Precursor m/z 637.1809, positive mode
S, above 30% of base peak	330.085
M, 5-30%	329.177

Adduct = [2M+Na]+
Neutral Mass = 307.0957
Formula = C17H13N3O3
Instrument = Bruker timsTOF Pro 2
Collision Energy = 40 eV
Ccs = 240.1
